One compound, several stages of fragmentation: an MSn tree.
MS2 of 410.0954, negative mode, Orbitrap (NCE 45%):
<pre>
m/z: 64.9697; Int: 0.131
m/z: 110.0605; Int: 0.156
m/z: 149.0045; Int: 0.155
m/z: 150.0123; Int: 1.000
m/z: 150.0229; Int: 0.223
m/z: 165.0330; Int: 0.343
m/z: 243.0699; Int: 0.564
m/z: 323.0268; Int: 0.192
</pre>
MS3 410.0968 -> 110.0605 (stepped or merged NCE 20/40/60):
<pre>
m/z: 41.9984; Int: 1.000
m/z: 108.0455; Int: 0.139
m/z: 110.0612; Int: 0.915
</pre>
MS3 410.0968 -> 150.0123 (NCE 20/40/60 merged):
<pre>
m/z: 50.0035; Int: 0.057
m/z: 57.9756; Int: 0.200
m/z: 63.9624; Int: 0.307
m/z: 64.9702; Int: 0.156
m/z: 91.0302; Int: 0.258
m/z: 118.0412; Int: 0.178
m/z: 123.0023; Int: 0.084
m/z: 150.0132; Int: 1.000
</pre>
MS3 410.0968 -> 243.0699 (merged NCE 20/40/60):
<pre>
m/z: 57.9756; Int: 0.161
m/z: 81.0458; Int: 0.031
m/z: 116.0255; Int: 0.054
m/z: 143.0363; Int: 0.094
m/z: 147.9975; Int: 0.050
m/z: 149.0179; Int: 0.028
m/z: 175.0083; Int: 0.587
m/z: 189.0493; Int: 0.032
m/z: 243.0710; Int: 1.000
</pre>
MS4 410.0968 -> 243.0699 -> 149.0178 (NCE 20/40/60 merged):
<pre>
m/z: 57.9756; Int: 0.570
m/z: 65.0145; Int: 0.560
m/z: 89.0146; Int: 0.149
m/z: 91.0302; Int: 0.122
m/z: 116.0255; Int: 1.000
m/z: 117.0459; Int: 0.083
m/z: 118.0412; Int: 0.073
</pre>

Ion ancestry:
C16H20N5O4S2- -(C10H12N4O3S2)-> C6H8NO-
C16H20N5O4S2- -(C10H16N2O4S)-> C6H4N3S-
Q: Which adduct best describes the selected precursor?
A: [M-H]-
Q: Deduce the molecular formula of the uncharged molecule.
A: C16H21N5O4S2
Q: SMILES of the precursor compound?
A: O=C(Nc1cccc2nsnc12)C1CCN(S(=O)(=O)N2CCOCC2)CC1
Q: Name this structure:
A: N-(2,1,3-BENZOTHIADIAZOL-4-YL)-1-(MORPHOLINE-4-SULFONYL)PIPERIDINE-4-CARBOXAMIDE
